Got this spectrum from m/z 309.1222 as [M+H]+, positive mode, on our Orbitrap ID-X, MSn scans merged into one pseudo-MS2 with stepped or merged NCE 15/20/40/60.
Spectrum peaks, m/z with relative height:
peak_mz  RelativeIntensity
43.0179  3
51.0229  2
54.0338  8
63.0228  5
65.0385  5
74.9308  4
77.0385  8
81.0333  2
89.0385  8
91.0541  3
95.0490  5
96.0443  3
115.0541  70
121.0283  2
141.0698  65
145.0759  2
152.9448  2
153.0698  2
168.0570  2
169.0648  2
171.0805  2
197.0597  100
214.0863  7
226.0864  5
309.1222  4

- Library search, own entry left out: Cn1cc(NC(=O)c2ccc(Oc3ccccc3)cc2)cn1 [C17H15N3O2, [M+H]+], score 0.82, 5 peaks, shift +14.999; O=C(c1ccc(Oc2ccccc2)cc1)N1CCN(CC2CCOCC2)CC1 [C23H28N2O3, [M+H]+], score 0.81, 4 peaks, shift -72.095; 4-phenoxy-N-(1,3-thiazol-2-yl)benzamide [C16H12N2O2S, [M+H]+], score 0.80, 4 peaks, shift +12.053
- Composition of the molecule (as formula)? C18H16N2O3
- Which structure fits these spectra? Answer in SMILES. Cc1oncc1CNC(=O)c1ccc(Oc2ccccc2)cc1
- Name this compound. N-((5-methylisoxazol-4-yl)methyl)-4-phenoxybenzamide
